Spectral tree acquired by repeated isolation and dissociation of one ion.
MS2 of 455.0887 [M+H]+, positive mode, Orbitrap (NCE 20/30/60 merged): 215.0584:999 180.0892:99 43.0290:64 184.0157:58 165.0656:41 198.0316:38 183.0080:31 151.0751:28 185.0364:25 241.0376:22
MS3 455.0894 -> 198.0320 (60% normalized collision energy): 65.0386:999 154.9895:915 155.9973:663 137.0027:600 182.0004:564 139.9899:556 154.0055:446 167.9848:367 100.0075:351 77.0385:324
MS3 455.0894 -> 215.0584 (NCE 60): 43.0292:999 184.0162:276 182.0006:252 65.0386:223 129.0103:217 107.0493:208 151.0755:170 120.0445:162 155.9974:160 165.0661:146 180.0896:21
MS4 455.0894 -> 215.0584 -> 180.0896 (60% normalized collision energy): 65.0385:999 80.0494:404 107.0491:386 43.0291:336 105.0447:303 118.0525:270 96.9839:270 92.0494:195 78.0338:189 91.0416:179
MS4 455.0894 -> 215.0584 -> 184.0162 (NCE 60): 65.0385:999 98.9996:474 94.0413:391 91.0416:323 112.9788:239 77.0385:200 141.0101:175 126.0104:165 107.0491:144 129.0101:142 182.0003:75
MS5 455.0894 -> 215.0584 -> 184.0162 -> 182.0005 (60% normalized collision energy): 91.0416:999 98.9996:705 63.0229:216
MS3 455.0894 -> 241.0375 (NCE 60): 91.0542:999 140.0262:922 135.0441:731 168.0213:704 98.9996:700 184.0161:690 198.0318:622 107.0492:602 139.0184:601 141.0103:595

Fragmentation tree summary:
C19H21Cl2N4O5+ -(C10H12ClN3O3)-> C9H9ClNO2+
C19H21Cl2N4O5+ -(C10H9ClN2O3)-> C9H12ClN2O2+ -(Cl)-> C9H12N2O2+
C19H21Cl2N4O5+ -(C10H9ClN2O3)-> C9H12ClN2O2+ -(CH5N)-> C8H7ClNO2+ -(H2)-> C8H5ClNO2+
C19H21Cl2N4O5+ -(C9H11ClN2O2)-> C10H10ClN2O3+
Formula: C19H20Cl2N4O5
Smiles: N(=Cc1cc(Cl)c(OC)c(OC)c1)NC(=O)NN=Cc1cc(Cl)c(OC)c(OC)c1
